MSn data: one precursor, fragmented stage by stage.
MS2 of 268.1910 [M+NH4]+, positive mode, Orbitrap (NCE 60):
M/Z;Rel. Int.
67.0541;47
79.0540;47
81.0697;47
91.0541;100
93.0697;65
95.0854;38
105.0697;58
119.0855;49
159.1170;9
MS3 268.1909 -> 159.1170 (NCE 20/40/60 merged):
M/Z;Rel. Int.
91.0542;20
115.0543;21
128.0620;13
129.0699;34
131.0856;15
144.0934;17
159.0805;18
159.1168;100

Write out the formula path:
C15H26NO3+ -(C3H11NO3)-> C12H15+
Which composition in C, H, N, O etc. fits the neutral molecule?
C15H22O3
SMILES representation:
C=CC(C)(O)CCC=C(C)C1CC=C(C)C(=O)O1
